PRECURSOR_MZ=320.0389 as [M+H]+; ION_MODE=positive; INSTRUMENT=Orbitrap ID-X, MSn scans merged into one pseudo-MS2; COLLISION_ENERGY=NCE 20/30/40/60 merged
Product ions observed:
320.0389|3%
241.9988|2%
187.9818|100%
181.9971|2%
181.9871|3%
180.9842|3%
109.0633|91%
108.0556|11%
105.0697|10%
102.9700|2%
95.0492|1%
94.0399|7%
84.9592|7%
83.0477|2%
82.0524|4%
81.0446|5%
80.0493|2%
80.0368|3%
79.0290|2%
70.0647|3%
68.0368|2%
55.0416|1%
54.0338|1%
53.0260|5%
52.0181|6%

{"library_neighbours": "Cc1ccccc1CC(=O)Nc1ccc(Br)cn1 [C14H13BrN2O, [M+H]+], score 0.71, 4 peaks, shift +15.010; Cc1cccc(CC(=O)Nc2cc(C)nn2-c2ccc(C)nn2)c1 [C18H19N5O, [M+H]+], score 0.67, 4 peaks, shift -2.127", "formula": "C14H14BrN3O", "fragments": "187.9818 C5H7BrN3+, 109.0633 C5H7N3+, 108.0556 C5H6N3+, 105.0697 C8H9+, 52.0181 C3H2N+", "smiles": "Cc1ccccc1CC(=O)N1CCn2ncc(Br)c21"}
